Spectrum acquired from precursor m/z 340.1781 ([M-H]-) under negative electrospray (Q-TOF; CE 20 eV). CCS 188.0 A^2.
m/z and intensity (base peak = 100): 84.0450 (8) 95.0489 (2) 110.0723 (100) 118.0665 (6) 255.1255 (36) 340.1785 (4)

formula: C18H23N5O2
smiles: Cc1cc(NC(=O)NC(CN2CCCC2=O)c2ccccc2)n(C)n1
